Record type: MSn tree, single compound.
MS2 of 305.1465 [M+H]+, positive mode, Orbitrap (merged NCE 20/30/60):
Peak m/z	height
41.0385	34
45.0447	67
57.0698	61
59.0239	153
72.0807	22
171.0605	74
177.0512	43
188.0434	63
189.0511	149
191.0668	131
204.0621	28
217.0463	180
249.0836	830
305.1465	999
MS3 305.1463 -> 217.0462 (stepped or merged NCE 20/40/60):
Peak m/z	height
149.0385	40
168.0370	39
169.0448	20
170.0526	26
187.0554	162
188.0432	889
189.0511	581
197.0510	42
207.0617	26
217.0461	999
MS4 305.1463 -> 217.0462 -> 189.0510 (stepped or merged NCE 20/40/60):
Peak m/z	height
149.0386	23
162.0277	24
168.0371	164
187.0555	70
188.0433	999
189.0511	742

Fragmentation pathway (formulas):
C17H19F2N2O+ -(C4H12N2)-> C13H7F2O+ -(CO)-> C12H7F2+
Question: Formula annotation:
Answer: C17H18F2N2O
Question: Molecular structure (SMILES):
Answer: CCCCNNC(=O)c1ccc(-c2cccc(F)c2F)cc1
